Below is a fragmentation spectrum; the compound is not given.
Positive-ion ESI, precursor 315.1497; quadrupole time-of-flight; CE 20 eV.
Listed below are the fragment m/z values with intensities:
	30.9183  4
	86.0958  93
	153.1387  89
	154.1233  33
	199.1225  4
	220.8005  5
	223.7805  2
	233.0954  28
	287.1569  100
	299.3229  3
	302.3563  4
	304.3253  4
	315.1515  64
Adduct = [M+H]+
Neutral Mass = 314.1413
Precursor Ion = C13H23N4O3S+
Fragments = 287.1569 C12H23N4O2S+, 153.1387 C9H17N2+, 86.0958 C5H12N+
Neutral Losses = CO (carbon monoxide) to 287.1569
Formula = C13H22N4O3S
Rdbe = 5
Groups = lactam, sulfonamide, piperazine, pyrazole
Smiles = CCCN1CCN(S(=O)(=O)c2cnn(C)c2)C(C)(C)C1=O
